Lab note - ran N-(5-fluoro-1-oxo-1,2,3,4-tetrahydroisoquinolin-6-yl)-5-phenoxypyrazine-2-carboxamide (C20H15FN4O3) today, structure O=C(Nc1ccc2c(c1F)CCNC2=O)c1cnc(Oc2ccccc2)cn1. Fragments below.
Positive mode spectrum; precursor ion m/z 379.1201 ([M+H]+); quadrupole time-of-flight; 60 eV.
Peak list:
77.0396 <0.440> 89.0391 <0.283>
104.0504 <0.090> 109.0449 <0.071>
116.0501 <1.000> 144.0449 <0.781>
145.0771 <0.074> 146.0404 <0.167>
164.0509 <0.225> 171.0562 <0.451>
189.0467 <0.340> 207.0568 <0.159>
